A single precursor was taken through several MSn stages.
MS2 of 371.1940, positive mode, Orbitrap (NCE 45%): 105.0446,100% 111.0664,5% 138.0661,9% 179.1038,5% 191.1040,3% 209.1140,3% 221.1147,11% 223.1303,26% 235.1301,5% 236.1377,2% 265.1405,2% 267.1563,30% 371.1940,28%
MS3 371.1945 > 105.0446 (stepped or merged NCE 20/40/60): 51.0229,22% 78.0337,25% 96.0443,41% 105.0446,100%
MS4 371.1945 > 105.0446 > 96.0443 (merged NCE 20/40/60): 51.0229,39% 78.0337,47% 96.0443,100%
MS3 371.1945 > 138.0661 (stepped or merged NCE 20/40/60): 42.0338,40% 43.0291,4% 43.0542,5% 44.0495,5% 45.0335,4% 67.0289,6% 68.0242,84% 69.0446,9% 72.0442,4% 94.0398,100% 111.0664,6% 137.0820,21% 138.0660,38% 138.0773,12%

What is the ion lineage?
C17H23N8O2+ -(C11H18N6O2)-> C6H5N2+
Adduct: [M+H]+
Formula: C17H22N8O2
Smiles: C(=NNc1nc(N2CCOCC2)nc(N2CCOCC2)n1)c1ccccn1
